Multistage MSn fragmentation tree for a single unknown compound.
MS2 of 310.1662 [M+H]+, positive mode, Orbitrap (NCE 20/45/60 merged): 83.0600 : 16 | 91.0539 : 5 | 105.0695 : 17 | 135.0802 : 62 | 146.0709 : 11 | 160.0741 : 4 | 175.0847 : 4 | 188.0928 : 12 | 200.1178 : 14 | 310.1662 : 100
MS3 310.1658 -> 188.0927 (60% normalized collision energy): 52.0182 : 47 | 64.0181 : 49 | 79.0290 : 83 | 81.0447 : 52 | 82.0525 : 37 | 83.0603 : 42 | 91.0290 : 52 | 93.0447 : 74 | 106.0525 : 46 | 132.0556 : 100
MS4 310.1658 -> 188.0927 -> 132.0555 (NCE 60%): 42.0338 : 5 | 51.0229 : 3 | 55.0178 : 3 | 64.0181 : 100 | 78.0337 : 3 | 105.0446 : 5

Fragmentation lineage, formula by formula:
C17H20N5O+ -(C8H10O)-> C9H10N5+ -(C2H4N2)-> C7H6N3+
Formula: C17H19N5O
Name: N-[2-(3-methoxyphenyl)ethyl]-6-(2-methyl-1H-imidazol-1-yl)pyrimidin-4-amine
Smiles: COc1cccc(CCNc2cc(-n3ccnc3C)ncn2)c1
